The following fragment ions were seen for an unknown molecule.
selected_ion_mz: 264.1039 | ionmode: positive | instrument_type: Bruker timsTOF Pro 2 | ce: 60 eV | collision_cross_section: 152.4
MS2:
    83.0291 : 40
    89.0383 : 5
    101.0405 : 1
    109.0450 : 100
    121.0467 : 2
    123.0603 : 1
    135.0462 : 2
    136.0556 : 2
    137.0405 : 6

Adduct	[M+H-CH3OH]+
Formula	C15H18FNO4
Smiles	COCC1(C(=O)O)CCCN1C(=O)c1cccc(F)c1C
